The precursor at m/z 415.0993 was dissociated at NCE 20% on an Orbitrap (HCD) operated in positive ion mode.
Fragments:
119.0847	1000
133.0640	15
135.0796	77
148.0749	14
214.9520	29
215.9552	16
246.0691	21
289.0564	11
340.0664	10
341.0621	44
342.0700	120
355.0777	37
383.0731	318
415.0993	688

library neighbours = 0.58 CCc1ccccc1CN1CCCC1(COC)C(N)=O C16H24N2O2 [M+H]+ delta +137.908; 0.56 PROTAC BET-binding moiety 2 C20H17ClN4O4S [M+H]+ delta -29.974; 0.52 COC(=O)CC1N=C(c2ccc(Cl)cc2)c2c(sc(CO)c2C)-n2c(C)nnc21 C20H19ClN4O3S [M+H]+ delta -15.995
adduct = [M+H]+
candidate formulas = C10H24Cl2N4O9 (0.0 ppm), C20H19ClN4O2S (+0.7 ppm), C17H14N6O7 (-0.9 ppm), C16H17F3N6S2 (+2.9 ppm), C11H24FO13P (-4.4 ppm); 135 CHNOPSFCl formulas within 5 ppm
formula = C20H19ClN4O2S
smiles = COC(=O)CC1N=C(c2ccc(Cl)cc2)c2c(sc(C)c2C)-n2c(C)nnc21
